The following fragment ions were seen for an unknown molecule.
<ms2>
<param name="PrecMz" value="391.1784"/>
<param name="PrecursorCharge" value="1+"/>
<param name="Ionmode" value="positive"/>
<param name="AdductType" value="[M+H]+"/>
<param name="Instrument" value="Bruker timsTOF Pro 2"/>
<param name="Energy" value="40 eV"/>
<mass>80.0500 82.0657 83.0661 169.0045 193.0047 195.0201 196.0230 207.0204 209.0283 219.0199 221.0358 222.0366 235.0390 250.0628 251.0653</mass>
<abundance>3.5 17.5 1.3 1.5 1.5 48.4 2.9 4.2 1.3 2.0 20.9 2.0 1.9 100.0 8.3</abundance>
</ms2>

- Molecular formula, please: C17H25F3N4OS
- Identify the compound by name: 1-(3,5-dimethylpiperidin-1-yl)-2-{4-[5-(trifluoromethyl)-1,3-thiazol-2-yl]piperazin-1-yl}ethan-1-one
- Predicted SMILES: C1CN(c2ncc(C(F)(F)F)s2)CCN1CC(=O)N1CC(C)CC(C)C1
